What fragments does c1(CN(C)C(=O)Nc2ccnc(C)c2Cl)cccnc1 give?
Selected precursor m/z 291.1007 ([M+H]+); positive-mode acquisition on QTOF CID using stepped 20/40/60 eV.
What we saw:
65.039 54
92.050 501
94.066 114
105.045 43
123.093 299
144.022 64
169.017 999
291.101 171
